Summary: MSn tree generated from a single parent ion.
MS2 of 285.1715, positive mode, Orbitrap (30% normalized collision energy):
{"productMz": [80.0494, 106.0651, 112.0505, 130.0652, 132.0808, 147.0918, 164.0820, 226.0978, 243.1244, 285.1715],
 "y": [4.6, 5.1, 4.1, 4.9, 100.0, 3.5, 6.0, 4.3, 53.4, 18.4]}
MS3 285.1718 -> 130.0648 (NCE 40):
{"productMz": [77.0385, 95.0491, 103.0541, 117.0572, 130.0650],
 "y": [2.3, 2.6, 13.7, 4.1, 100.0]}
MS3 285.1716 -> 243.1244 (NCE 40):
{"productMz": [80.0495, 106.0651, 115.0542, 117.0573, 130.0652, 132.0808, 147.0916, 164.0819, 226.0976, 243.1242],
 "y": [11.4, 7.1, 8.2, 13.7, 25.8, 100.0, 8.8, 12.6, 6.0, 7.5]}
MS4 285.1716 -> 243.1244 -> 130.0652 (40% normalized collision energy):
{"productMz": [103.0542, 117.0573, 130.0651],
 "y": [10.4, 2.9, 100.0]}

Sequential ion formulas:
C16H21N4O+ -(C7H13N3O)-> C9H8N+
C16H21N4O+ -(C3H6)-> C13H15N4O+ -(C4H7N3O)-> C9H8N+
Question: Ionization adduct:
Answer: [M+H]+
Question: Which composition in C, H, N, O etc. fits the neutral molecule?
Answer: C16H20N4O
Question: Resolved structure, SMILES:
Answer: CC(C)Oc1nccnc1N1CCCC1c1cccnc1
